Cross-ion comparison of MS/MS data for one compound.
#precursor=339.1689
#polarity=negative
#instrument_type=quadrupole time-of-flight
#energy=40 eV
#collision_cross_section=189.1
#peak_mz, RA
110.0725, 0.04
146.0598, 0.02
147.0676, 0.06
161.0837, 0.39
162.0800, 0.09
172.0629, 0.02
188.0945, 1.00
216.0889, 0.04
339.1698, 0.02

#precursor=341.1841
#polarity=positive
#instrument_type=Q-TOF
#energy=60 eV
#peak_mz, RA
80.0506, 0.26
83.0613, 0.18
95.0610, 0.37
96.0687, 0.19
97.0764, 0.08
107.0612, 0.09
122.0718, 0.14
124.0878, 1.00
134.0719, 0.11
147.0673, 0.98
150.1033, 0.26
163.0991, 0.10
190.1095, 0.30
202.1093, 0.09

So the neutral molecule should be 340.1762 from 339.1689 as [M-H]-, 340.1768 from 341.1841 as [M+H]+.
Chemical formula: C16H20N8O
Product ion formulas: from the [M+H]+ precursor, 190.1095 C9H12N5+; 150.1033 C8H12N3+; 147.0673 C7H7N4+; 124.0878 C6H10N3+; 95.0610 C5H7N2+
Report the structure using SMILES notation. Cc1cc(N2CCC(Nc3nc(C)nc4c3cnn4C)C2=O)n(C)n1
